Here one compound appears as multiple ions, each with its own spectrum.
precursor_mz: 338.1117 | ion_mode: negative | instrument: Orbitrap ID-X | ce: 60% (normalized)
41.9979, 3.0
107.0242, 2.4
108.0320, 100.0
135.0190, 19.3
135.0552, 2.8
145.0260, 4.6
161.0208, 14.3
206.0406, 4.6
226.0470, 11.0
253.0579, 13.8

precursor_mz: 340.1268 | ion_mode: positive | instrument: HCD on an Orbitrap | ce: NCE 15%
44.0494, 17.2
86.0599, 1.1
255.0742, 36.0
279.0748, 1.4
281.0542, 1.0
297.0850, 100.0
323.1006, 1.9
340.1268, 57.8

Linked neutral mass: 339.1190 from 338.1117 as [M-H]-, 339.1195 from 340.1268 as [M+H]+
1. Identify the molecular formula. C16H16F3N3O2
2. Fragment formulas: from the [M-H]- precursor, 145.0260 C7H4F3-, 135.0190 C6H3N2O2-, 108.0320 C5H4N2O-
3. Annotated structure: CC(N)CC(=O)Nc1ccc(Oc2ccc(C(F)(F)F)cc2)nc1
